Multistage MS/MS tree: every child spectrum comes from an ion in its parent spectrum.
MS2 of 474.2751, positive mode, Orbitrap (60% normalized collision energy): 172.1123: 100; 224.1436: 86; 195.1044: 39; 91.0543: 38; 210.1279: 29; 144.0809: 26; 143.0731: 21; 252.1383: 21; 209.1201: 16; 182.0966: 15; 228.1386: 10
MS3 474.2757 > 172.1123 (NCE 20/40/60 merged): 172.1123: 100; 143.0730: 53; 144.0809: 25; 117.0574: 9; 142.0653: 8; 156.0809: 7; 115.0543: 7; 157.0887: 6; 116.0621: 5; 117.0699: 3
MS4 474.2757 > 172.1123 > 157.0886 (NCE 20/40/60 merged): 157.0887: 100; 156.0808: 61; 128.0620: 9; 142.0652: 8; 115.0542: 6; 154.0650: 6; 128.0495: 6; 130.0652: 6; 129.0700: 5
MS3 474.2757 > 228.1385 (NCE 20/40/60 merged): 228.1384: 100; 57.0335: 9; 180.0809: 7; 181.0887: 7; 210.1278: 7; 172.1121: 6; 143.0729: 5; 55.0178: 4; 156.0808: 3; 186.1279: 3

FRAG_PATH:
C29H36N3O3+ -(C17H22N2O3)-> C12H14N+ -(CH3)-> C11H11N+
C29H36N3O3+ -(C14H18N2O2)-> C15H18NO+
1. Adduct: [M+H]+
2. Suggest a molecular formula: C29H35N3O3
3. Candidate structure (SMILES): CCc1cccc2c3c([nH]c12)C(CC)(CC(=O)NCC1CC(=O)N(Cc2ccccc2)C1)OCC3
